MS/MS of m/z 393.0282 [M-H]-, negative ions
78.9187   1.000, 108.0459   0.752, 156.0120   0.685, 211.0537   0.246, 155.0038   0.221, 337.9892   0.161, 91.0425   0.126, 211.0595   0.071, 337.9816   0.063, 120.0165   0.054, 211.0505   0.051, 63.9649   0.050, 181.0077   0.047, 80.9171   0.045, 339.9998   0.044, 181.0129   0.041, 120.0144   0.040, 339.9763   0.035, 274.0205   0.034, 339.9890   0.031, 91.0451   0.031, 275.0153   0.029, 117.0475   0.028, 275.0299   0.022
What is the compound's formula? C17H19BrN2O2S. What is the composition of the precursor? C17H18BrN2O2S-. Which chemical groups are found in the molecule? aniline nitrogen, sulfonamide, benzene ring, aryl bromide. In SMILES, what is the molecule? Cc1ccc(CNc2cccc(S(=O)(=O)NC3CC3)c2)cc1Br. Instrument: Bruker timsTOF Pro 2. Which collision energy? 40 eV. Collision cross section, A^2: 191.2.
